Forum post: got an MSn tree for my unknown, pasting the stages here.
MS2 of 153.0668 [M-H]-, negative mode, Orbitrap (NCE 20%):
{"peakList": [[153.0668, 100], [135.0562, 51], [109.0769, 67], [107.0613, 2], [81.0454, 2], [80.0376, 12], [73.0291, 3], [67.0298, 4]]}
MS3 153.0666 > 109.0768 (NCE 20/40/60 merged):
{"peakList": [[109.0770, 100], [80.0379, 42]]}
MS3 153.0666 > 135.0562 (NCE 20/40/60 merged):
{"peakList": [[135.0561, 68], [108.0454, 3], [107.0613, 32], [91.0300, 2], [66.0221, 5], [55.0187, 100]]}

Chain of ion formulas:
C7H9N2O2- -(CO2)-> C6H9N2-
C7H9N2O2- -(H2O)-> C7H7N2O-
{"formula": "C7H10N2O2", "class": "Organoheterocyclic compounds / Azoles", "smiles": "c1nc[nH]c1CC(C)C(=O)O"}
